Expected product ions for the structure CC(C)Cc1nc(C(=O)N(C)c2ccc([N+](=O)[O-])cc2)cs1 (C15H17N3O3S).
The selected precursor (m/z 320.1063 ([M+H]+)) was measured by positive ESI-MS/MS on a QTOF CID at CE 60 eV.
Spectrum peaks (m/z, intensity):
big peaks (> 30 %): m/z 168.049 [C8H10NOS+] 99.027 84.975 140.054 [C7H10NS+] 83.991 [C3H2NS+]
mid-size peaks (5–30 %): m/z 82.066 150.038 [C8H8NS+] 79.055 [C6H7+] 98.006 [C4H4NS+] 124.022 [C6H6NS+] 106.066 [C7H8N+] 126.001 [C5H4NOS+] 135.015 [C7H5NS+] 97.011 77.040 [C6H5+] 65.040
